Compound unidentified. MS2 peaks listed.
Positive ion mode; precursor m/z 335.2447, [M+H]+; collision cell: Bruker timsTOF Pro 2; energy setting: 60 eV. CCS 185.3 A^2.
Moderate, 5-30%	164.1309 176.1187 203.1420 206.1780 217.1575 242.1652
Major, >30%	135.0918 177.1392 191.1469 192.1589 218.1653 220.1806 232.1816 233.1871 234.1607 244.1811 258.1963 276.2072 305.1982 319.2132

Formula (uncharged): C18H30N4O2. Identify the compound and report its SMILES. C1(C(N)=O)CC(OC)CN1c1cc(C(C)(C)C)nc(C(C)(C)C)n1.
